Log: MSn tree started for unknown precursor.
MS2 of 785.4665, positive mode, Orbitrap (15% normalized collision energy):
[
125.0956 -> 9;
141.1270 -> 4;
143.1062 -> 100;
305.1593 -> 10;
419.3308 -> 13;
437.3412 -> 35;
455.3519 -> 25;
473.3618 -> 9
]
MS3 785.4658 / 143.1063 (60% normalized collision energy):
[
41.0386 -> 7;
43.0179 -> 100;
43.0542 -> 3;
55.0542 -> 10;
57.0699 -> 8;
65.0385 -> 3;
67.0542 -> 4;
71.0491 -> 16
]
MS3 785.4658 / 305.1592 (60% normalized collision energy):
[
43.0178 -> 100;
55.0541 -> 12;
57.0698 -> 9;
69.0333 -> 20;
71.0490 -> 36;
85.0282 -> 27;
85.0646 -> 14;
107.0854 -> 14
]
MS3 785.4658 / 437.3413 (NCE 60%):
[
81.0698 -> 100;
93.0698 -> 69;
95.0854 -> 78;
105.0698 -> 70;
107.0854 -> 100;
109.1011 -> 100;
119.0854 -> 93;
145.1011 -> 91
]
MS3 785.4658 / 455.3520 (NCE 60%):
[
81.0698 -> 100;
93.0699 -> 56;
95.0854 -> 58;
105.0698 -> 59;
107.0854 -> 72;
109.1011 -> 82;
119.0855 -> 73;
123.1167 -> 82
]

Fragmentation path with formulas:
C41H69O14+, minus C33H54O12 gives C8H15O2+
C41H69O14+, minus C27H44O7 gives C14H25O7+
C41H69O14+, minus C11H24O12 gives C30H45O2+
C41H69O14+, minus C11H22O11 gives C30H47O3+
Question: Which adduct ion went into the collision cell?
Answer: [M+H]+
Question: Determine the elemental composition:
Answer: C41H68O14
Question: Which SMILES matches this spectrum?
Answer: CC(C)(OC1OC(CO)C(O)C(O)C1O)C1CCC(C)(C2C(O)CC3(C)C4CC(O)C5C(C)(C)C(OC6OCC(O)C(O)C6O)CCC56CC46CCC23C)O1
Question: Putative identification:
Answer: Isoastragaloside IV
